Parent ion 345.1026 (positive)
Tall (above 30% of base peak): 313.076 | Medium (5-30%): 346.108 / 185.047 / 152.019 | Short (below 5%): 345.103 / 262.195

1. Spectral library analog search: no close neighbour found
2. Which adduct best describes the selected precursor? [M+H]+
3. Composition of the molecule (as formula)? C16H16N4O3S
4. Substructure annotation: amide, methoxy, benzene ring, thiazole
5. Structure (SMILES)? COC(C)c1nc(C)c(-c2nc(-c3ccc(C(N)=O)cc3)no2)s1
6. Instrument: Bruker timsTOF Pro 2
7. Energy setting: 20 eV
8. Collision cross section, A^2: 184.3
